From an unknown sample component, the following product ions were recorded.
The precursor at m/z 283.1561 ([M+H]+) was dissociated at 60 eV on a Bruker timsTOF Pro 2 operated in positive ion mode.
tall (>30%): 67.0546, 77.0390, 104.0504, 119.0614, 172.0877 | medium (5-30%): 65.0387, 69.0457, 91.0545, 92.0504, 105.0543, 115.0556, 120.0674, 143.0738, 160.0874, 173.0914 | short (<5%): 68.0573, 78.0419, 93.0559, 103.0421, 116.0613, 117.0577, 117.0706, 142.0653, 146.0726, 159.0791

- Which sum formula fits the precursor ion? C16H19N4O+
- Major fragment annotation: 172.0877 C10H10N3+; 104.0504 C7H6N+; 92.0504 C6H6N+; 77.0390 C6H5+; 67.0546 C5H7+
- Which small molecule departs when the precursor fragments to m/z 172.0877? C6H9NO
- Which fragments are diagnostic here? 77.0390 = phenyl
- Write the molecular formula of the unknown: C16H18N4O
- Calc. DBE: 10
- Best-matching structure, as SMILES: O=C(NCCc1nc(-c2ccccc2)n[nH]1)C1CC=CC1
- Assigned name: N-[2-(3-phenyl-1H-1,2,4-triazol-5-yl)ethyl]cyclopent-3-ene-1-carboxamide
